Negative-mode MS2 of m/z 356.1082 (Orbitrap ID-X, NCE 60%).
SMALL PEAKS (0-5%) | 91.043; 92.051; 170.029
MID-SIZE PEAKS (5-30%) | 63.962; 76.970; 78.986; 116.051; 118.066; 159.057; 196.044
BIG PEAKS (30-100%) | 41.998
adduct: [M-H]-
formula: C18H19N3O3S
smiles: CC(NC(=O)c1cccc(CC#N)c1)c1ccccc1NS(C)(=O)=O
